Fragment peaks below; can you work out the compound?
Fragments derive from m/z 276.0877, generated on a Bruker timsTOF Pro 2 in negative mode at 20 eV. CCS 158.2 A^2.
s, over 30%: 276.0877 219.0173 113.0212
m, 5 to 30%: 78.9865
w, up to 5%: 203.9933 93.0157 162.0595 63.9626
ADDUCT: [M-H]-
NEUTRAL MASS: 277.0948
PRECURSOR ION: C12H16F2NO2S-
FRAGMENTS: 219.0173 C8H7F2NO2S-; 113.0212 C6H3F2-; 78.9865 CH3O2S-
FORMULA: C12H17F2NO2S
RDBE: 4
GROUPS: sulfonamide, benzene ring, aryl fluoride
SMILES: CC(C)(C)C(NS(C)(=O)=O)c1ccc(F)cc1F
